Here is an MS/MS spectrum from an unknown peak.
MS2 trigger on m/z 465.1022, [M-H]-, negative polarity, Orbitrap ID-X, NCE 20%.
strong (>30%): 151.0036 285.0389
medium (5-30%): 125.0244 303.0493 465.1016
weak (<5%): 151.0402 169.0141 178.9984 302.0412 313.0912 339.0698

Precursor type [M-H]-; M(neutral) = 465.1022 + 1.0073 = 466.1095 Da.
Filtering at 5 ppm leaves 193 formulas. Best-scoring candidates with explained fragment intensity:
C20H25F3O5S2 -0.2 ppm, 100%
C14H19FN6O11 -0.2 ppm, 100%
C21H22O12 -3.5 ppm, 99%
Coverage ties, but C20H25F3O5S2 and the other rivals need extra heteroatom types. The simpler C21H22O12 is right (-3.5 ppm; RDBE 11).
Sub-formulas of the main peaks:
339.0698 C15H15O9-, loss of C6H6O3
303.0493 C15H11O7-, loss of an anhydrohexose (C6H10O5)
285.0389 C15H9O6-, loss of a hexose (C6H12O6)
151.0036 C7H3O4-, loss of C14H18O8
125.0244 C6H5O3-, loss of C15H16O9
Assign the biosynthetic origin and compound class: Shikimates and Phenylpropanoids; Flavonoids; Dihydroflavonols
Hit: Taxifolin-3-glucoside, C21H22O12, O=C1c2c(O)cc(O)cc2OC(c2ccc(O)c(O)c2)C1OC1OC(CO)C(O)C(O)C1O
